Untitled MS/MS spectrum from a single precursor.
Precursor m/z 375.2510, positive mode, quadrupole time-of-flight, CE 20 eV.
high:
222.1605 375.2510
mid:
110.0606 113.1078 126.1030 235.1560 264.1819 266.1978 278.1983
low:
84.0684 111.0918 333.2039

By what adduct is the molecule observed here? [M+H]+. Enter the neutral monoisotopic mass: 374.2430. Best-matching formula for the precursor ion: C19H31N6O2+. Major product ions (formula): 278.1983 C14H24N5O+; 266.1978 C13H24N5O+; 264.1819 C13H22N5O+; 235.1560 C12H19N4O+; 222.1605 C12H20N3O+; 126.1030 C6H12N3+; 113.1078 C6H13N2+; 110.0606 C6H8NO+. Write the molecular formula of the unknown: C19H30N6O2. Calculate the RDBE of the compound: 8. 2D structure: Cc1noc(C)c1CN1CCN(C(C)C(=O)Nc2ccnn2C(C)C)CC1. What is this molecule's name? 2-{4-[(3,5-dimethyl-1,2-oxazol-4-yl)methyl]piperazin-1-yl}-N-[1-(propan-2-yl)-1H-pyrazol-5-yl]propanamide.
